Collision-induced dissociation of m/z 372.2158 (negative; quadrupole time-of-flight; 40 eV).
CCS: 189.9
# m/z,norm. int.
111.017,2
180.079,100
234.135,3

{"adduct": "[M-H]-", "formula": "C18H27N7O2", "smiles": "C1C(n2ncc(N3CCOCC3)cc2=O)CCCN1Cc1n[nH]c(CC)n1", "name": "2-{1-[(5-ethyl-1H-1,2,4-triazol-3-yl)methyl]piperidin-3-yl}-5-(morpholin-4-yl)-2,3-dihydropyridazin-3-one"}
